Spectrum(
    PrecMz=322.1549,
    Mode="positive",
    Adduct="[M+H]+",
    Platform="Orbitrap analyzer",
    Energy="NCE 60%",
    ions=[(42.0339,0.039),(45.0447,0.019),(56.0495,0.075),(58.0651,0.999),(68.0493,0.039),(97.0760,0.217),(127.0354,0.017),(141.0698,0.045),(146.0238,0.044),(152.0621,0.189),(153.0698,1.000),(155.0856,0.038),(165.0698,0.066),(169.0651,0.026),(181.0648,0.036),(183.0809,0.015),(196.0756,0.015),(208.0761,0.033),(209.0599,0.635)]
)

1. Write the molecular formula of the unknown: C19H19N3O2
2. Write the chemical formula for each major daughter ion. 165.0698 C13H9+, 153.0698 C12H9+, 152.0621 C12H8+, 58.0651 C3H8N+, 56.0495 C3H6N+
3. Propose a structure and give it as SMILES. CNC(C)Cc1noc(-c2oc3c(ccc4ccccc43)c2C)n1
